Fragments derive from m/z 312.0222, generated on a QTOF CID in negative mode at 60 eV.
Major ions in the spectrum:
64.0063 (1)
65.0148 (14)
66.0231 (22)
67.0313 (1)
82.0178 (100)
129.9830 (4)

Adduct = [M-H]-
Formula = C12H12ClN3O3S
Name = 8-chloro-4-(1H-imidazole-4-sulfonyl)-2-methyl-3,4-dihydro-2H-1,4-benzoxazine
Smiles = CC1CN(S(=O)(=O)c2c[nH]cn2)c2cccc(Cl)c2O1
